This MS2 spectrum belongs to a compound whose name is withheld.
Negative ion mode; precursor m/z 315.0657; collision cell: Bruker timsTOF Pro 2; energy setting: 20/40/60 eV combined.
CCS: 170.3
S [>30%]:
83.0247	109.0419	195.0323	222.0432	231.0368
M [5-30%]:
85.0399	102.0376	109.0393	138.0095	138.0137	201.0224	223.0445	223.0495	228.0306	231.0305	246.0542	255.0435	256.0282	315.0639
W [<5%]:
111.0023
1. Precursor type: [M-H]-
2. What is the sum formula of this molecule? C15H13ClN4O2
3. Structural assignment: Cc1nc(C(NC(=O)c2ccc[nH]2)c2ccc(Cl)cc2)no1
4. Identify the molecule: N-[(4-chlorophenyl)(5-methyl-1,2,4-oxadiazol-3-yl)methyl]-1H-pyrrole-2-carboxamide
